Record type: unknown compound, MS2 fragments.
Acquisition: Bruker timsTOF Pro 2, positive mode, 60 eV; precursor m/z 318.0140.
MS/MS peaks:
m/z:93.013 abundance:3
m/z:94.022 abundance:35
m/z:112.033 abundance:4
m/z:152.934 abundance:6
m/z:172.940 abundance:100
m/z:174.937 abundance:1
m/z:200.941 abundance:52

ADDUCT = [M+H]+
FRAGMENTS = 172.940 C6H3BrF+; 94.022 C6H3F+; 93.013 C6H2F+
FORMULA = C12H13BrFNO3
GROUPS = carboxylic acid; amide; benzene ring; aryl fluoride; aryl bromide
SMILES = CC(C)C(NC(=O)c1cc(F)ccc1Br)C(=O)O
